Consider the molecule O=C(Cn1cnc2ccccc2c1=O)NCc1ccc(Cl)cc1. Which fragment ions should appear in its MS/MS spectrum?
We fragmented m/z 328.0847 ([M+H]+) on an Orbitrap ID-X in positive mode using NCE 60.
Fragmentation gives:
+ <5% at m/z 113.0149 129.0443 131.0600 132.0440 141.0097.
++ 5-30% at m/z 54.0336.
+++ >30% at m/z 125.0148 147.0549.
